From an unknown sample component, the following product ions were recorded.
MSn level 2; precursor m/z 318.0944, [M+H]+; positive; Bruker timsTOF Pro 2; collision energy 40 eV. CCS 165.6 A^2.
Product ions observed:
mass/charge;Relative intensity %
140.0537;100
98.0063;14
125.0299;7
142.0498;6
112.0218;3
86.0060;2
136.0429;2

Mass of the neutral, [M+H]+ basis: 318.0944 - 1.0073 = 317.0871 Da
Of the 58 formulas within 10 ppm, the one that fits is C12H19N3O3S2 (+1.1 ppm, RDBE 5).
Sub-formulas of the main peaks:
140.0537 C7H10NS+, loss of C5H10N2O3S
125.0299 C6H7NS+, loss of C6H13N2O3S
112.0218 C5H6NS+, loss of C7H14N2O3S
98.0063 C4H4NS+, loss of C8H16N2O3S
Fragment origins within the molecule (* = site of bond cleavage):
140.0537 *C(C)(CC)c1nccs1
112.0218 *C(*)(C)c1nccs1
Everything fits N(C(=O)N1CCS(=O)(=O)CC1)C(C)(CC)c1nccs1, a C12H19N3O3S2 molecule.
